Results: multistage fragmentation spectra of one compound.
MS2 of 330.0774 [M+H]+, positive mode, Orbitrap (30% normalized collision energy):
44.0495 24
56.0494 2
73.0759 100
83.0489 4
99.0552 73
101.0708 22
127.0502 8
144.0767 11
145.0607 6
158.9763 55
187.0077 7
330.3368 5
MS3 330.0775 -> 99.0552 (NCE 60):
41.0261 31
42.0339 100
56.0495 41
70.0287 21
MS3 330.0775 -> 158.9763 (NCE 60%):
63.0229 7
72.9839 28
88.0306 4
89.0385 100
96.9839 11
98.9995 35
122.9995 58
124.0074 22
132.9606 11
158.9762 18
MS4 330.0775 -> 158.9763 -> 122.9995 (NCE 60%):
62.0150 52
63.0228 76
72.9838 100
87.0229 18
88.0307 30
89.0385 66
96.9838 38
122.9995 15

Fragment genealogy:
C14H18Cl2N3O2+ -(C10H11Cl2NO)-> C4H7N2O+
C14H18Cl2N3O2+ -(C7H13N3O2)-> C7H5Cl2+ -(ClH)-> C7H4Cl+
Question: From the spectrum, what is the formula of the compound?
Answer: C14H17Cl2N3O2
Question: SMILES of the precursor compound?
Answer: CC(Cc1ccc(Cl)cc1Cl)NC(=O)N1CCNC(=O)C1
